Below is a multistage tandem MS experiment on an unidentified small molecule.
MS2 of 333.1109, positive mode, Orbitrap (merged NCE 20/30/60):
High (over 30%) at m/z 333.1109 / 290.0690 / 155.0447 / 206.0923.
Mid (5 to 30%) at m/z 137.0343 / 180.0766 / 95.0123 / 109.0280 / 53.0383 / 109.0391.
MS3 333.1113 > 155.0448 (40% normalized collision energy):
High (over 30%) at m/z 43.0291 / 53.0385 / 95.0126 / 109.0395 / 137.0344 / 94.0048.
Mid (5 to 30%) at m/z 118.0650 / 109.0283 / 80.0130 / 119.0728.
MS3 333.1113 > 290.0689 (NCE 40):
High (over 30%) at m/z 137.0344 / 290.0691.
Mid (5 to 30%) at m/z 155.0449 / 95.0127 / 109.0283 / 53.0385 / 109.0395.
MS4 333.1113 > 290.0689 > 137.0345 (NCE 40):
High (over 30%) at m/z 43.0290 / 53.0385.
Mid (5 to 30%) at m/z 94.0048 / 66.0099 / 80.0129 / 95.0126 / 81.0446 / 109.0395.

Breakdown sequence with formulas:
C16H18ClN4O2+ -(C2H5N)-> C14H13ClN3O2+ -(C8H8ClN)-> C6H5N2O2+
What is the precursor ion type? [M+H]+
Which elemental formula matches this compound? C16H17ClN4O2
Annotation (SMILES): Cn1nc(C(=O)N2CCN(c3ccccc3Cl)CC2)ccc1=O
